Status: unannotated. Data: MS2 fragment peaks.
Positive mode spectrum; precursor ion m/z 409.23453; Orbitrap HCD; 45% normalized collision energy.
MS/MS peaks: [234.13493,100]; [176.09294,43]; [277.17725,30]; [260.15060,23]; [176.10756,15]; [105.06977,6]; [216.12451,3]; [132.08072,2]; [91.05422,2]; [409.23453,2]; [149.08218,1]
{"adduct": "[M+H]+", "formula": "C22H28N6O2", "smiles": "CC1CN(c2ncnc3c2cnn3CCNC(=O)CCc2ccccc2)CC(C)O1"}
